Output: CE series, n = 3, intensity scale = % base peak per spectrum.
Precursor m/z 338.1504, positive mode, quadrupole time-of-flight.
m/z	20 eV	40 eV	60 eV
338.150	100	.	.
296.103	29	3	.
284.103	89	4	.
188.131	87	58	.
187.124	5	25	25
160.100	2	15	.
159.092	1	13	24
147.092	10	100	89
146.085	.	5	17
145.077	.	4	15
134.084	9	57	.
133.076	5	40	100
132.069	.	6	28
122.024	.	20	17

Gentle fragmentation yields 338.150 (C19H20N3O3+) as the main ion, while stronger fragmentation makes 133.076 (C8H9N2+) the main ion.
Which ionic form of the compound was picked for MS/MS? [M+H]+. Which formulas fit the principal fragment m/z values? 296.103 C16H14N3O3+, 284.103 C15H14N3O3+, 188.131 C12H16N2+, 187.124 C12H15N2+, 160.100 C10H12N2+, 159.092 C10H11N2+, 147.092 C9H11N2+, 146.085 C9H10N2+. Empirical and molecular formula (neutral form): C19H19N3O3. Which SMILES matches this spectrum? O=C(O)c1ccc(C(=O)N2CCN(CC3CC3)c3ccccc32)nc1.
